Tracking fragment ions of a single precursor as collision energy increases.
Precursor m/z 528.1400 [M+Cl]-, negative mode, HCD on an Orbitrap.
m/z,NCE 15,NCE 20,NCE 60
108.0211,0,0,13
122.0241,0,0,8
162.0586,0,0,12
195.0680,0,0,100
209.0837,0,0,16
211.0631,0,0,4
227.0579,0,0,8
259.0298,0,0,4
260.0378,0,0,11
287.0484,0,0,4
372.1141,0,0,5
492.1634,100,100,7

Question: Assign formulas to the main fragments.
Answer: 492.1634 C23H30N3O5S2-
Question: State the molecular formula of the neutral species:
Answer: C23H31N3O5S2
Question: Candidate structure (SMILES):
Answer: CCN(CC)S(=O)(=O)c1ccc(NC(=O)c2cccc(S(=O)(=O)N3CCC(C)CC3)c2)cc1
